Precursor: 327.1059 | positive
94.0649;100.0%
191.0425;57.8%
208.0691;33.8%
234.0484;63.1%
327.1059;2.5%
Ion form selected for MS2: [M+H]+. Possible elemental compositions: C19H16ClFN2 (+0.1 ppm), C14H13F3N4O2 (-1.3 ppm), C8H19Cl2F3N6 (-4.3 ppm); 35 CHNOPSFCl formulas within 5 ppm. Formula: C14H13F3N4O2. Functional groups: urea; benzene ring; trifluoromethyl. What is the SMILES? O=C(NCCn1nc(C(F)(F)F)ccc1=O)Nc1ccccc1. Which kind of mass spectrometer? Orbitrap ID-X. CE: NCE 20%.
